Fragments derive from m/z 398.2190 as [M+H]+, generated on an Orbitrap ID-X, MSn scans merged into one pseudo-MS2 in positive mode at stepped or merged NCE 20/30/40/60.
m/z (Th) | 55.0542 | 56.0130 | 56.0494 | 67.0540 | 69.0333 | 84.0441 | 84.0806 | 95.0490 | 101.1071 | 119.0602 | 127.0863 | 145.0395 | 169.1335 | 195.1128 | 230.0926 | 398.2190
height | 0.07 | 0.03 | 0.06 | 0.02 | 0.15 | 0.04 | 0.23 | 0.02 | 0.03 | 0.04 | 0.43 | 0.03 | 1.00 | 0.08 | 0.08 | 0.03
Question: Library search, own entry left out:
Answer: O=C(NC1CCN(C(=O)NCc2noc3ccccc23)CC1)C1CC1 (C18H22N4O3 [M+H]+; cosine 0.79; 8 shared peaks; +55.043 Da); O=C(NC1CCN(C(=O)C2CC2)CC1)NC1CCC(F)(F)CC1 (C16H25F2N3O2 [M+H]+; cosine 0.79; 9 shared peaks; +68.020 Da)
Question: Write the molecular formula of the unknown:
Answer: C21H27N5O3
Question: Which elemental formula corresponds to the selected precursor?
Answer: C21H28N5O3+
Question: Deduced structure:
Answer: CC(CNC(=O)N1CCC(NC(=O)C2CC2)CC1)c1nc(-c2ccccc2)no1
